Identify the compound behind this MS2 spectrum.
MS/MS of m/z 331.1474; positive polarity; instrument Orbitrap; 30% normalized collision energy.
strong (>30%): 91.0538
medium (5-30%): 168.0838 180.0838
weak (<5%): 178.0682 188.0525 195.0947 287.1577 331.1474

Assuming [M+H]+, subtracting the adduct gives 331.1474 - 1.0073 = 330.1401 Da for the neutral.
Accurate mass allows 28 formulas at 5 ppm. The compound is C18H22N2O2S (-0.2 ppm, 9 rings plus double bonds).
Going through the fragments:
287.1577 C17H23N2S+, loss of carbon dioxide (CO2)
180.0838 C10H14NS+, loss of C8H9NO2
168.0838 C9H14NS+, loss of C9H9NO2
91.0538 C7H7+, loss of C11H16N2O2S; benzyl/tropylium
Annotation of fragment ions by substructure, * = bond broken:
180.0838 *Cc1nc(C2CCCCC2)cs1
168.0838 *c1nc(C2CCCCC2)cs1
91.0538 *Cc1ccccc1
This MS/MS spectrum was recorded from O=C(NCc1nc(C2CCCCC2)cs1)OCc1ccccc1, which has the formula C18H22N2O2S.
